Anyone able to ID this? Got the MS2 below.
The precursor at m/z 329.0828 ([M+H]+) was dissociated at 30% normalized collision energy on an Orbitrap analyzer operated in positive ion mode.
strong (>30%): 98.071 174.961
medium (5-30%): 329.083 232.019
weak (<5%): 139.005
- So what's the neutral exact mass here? 328.0761
- PRECURSOR_FORMULA: C13H18ClN4O2S+
- For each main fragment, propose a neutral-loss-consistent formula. 232.019 C9H11ClNO2S+, 174.961 C6H4ClO2S+, 98.071 C4H8N3+
- Formula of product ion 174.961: C6H4ClO2S+
- To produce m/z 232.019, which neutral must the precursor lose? C4H7N3
- Composition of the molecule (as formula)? C13H17ClN4O2S
- Unsaturation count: 7
- Which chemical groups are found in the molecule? sulfonamide; benzene ring; aryl chloride
- Give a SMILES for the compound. Cc1nc(C)n(C(C)CNS(=O)(=O)c2ccc(Cl)cc2)n1
- Compound: 4-Chloro-N-[2-(3,5-dimethyl-[1,2,4]triazol-1-yl)-propyl]-benzenesulfonamide
